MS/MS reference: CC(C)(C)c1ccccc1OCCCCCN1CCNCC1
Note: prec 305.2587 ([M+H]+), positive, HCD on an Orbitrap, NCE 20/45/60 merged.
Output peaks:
{"ions": [[44.049, 0.05, "C2H6N+"], [56.049, 0.04, "C3H6N+"], [57.070, 0.05, "C4H9+"], [58.065, 0.05, "C3H8N+"], [69.070, 0.07, "C5H9+"], [70.065, 0.04, "C4H8N+"], [87.091, 0.04, "C4H11N2+"], [91.054, 0.03, "C7H7+"], [99.091, 0.17, "C5H11N2+"], [112.112, 0.10, "C7H14N+"], [114.128, 0.06, "C7H16N+"], [121.065, 0.03, "C8H9O+"], [155.154, 0.16, "C9H19N2+"], [249.141, 0.02], [249.196, 0.04, "C15H25N2O+"], [305.259, 1.00, "C19H33N2O+"]]}
